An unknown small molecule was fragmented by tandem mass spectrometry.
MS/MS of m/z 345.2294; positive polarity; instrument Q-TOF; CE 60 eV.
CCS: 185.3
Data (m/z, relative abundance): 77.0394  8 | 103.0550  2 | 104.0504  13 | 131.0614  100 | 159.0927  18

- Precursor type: [M+H]+
- Based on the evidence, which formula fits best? C19H28N4O2
- Inferred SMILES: CCn1nc(CN2CCCC(O)(CC(=O)N(C)C)C2)c2ccccc21
